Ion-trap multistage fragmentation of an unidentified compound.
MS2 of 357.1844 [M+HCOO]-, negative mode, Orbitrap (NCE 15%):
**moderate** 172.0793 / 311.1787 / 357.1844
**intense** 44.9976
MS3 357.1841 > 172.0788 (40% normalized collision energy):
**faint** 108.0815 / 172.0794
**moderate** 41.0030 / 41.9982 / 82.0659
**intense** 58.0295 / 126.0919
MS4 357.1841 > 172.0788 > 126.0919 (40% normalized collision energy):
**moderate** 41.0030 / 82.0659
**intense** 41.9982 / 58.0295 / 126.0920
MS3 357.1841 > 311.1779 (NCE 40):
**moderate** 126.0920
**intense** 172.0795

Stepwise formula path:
C17H29N2O4S- -(C9H15NO3)-> C8H14NOS- -(CH2S)-> C7H12NO-
C17H29N2O4S- -(CH2O2)-> C16H27N2O2S-
Assigned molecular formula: C16H28N2O2S
Inferred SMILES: O=C(CCSCCC(=O)NC1CCCC1)NC1CCCC1
